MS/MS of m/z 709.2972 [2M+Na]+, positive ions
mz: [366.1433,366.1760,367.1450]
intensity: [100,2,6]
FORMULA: C18H21N3O4
FRAGMENTS: 366.1433 C18H21N3NaO4+
RDBE: 10
INSTRUMENT: Bruker timsTOF Pro 2
COLLISION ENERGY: 20 eV
CCS: 267.2
